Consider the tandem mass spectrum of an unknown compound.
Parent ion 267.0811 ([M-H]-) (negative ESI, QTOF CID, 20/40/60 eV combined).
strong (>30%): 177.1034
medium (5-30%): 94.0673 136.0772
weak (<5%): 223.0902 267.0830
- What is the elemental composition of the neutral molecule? C12H16N2O3S
- Report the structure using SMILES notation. C1CC(NC(=O)c2ccc(C)n2C)(C(=O)O)CS1
